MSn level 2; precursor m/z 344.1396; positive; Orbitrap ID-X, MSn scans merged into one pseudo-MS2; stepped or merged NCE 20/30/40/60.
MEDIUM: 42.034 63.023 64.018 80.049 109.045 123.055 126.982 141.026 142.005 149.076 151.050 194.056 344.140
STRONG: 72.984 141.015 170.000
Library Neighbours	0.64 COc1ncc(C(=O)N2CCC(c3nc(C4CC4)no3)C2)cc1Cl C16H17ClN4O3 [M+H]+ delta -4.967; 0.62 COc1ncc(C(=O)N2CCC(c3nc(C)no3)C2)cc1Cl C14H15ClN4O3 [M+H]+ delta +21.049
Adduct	[M+H]+
Formula	C18H18FN3O3
Precursor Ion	C18H19FN3O3+
Fragments	194.056 C8H8N3O3+; 109.045 C7H6F+; 80.049 C5H6N+; 64.018 C4H2N+; 63.023 C5H3+
Diagnostic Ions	109.045 = fluorobenzyl
Smiles	O=C(C(c1ccc(F)cc1)C1CC1)N1CCc2c([nH]c(=O)[nH]c2=O)C1
